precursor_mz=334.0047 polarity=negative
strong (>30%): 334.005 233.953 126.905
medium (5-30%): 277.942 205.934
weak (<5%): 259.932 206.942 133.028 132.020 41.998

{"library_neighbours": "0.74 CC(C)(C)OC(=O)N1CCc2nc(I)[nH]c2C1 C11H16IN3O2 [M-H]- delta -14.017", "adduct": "[M-H]-", "formula": "C10H14IN3O2", "fragments": "277.942 C6H5IN3O2-; 233.953 C5H5IN3-; 206.942 C4H4IN2-; 205.934 C4H3IN2-; 126.905 I-", "diagnostic_ions": "126.905 = iodide, 41.998 = cyanate", "groups": "carbamate, pyrazole", "smiles": "CC(C)(C)OC(=O)N1Cc2[nH]nc(I)c2C1", "instrument": "Orbitrap ID-X, MSn scans merged into one pseudo-MS2", "collision_energy": "stepped or merged NCE 20/40/45/60"}
